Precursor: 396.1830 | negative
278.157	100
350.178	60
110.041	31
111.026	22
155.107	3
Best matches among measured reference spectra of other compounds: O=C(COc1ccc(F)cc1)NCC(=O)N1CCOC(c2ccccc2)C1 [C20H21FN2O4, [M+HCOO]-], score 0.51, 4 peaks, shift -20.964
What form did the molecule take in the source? [M+HCOO]-
Determine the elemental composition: C19H26FNO4
Losses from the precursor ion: CH2O2 (formic acid from the adduct) to 350.178
Structural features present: amide, alcohol, benzene ring, aryl fluoride
2D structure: c1c(F)cccc1OC(C)C(=O)NCC1CCC2(CCOCC2)C1O
Can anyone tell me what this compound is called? rac-2-(3-fluorophenoxy)-N-{[(1R,2S)-1-hydroxy-8-oxaspiro[4.5]decan-2-yl]methyl}propanamide
Instrument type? Bruker timsTOF Pro 2
Collision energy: 20/40/60 eV combined
CCS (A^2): 190.6
